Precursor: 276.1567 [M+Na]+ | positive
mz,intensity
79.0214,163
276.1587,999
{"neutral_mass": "253.1678", "candidate_formulas": "C12H25F2NS (-0.4 ppm), C14H23NO3 (-1.2 ppm), C8H24N5O2P (+2.8 ppm), C7H23N7OS (-4.0 ppm), C7H20FN7O2 (+4.9 ppm); 6 CHNOPSFCl formulas within 5 ppm", "formula": "C14H23NO3", "instrument": "Orbitrap ID-X", "collision_energy": "NCE 30"}
